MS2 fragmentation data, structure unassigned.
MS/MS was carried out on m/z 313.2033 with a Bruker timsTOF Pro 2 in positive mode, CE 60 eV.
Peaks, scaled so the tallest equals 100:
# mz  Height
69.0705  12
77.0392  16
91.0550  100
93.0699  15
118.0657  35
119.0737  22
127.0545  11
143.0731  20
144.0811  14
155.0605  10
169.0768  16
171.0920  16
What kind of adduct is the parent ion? [M+H]+
What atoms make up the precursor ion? C18H25N4O+
Exercise: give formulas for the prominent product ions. 119.0737 C8H9N+; 118.0657 C8H8N+; 91.0550 C7H7+
Identify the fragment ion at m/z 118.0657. C8H8N+
Neutral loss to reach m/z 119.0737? C10H16N3O
Fingerprint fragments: 91.0550 = benzyl/tropylium, 77.0392 = phenyl
What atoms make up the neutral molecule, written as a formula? C18H24N4O
Double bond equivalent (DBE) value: 9
Does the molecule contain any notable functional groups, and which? urea, benzene ring, pyrazole
Structure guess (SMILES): CN(CC1CCC1)C(=O)NCc1ccc(Cn2cccn2)cc1
